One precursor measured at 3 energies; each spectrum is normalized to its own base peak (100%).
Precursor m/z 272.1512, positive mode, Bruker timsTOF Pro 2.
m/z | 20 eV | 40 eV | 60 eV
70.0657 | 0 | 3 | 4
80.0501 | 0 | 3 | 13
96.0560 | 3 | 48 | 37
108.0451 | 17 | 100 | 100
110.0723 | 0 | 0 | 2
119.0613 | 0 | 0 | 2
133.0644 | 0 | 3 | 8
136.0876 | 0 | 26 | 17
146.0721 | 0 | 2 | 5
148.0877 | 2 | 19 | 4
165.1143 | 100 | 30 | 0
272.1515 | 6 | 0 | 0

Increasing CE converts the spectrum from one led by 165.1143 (C8H13N4+) to one led by 108.0451 (C6H6NO+).
Adduct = [M+H]+
Fragments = 165.1143 C8H13N4+, 148.0877 C8H10N3+, 136.0876 C7H10N3+, 108.0451 C6H6NO+, 96.0560 C4H6N3+, 80.0501 C5H6N+
Formula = C14H17N5O
Smiles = Cc1[nH]ccc1C(=O)N1CCCC1c1ccc(N)nn1
